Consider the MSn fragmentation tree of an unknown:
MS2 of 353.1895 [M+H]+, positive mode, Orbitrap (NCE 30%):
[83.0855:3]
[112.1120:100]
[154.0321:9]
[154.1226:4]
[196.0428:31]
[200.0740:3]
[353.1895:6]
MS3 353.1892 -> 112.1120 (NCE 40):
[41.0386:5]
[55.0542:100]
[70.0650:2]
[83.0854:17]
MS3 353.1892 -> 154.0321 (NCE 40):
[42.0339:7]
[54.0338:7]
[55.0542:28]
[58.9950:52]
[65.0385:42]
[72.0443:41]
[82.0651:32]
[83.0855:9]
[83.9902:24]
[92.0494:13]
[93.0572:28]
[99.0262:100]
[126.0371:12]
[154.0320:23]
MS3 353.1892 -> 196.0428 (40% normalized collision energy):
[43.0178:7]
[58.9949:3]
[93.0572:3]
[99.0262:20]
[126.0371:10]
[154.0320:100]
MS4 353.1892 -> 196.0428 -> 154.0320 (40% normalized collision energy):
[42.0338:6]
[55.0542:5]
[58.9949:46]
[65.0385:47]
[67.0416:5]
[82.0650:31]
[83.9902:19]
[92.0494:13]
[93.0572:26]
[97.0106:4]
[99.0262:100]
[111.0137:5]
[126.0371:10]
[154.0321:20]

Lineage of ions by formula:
C18H29N2O3S+ -(C11H15NO3S)-> C7H14N+
C18H29N2O3S+ -(C11H21NO2)-> C7H8NOS+
C18H29N2O3S+ -(C9H19NO)-> C9H10NO2S+ -(C2H2O)-> C7H8NOS+
Deduce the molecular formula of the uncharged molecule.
C18H28N2O3S
Assigned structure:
CCOC(=O)c1cc(CC)sc1NC(=O)CCNC1CCCCC1
Exam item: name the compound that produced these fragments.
ethyl 2-[3-(cyclohexylamino)propanoylamino]-5-ethylthiophene-3-carboxylate
